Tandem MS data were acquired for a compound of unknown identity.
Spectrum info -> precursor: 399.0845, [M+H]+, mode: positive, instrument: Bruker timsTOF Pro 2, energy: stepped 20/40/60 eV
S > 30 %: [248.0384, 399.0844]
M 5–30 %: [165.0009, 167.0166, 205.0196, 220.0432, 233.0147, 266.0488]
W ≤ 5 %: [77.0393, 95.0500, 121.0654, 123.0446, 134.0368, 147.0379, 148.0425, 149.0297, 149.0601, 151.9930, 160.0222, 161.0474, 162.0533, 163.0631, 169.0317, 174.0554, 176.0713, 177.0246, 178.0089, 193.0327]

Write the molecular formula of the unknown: C20H18N2O3S2
Structure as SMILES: COc1cccc(-c2nc(C(=O)N3CCSc4ccccc43)cs2)c1OC
Q: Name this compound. 4-[2-(2,3-dimethoxyphenyl)-1,3-thiazole-4-carbonyl]-3,4-dihydro-2H-1,4-benzothiazine
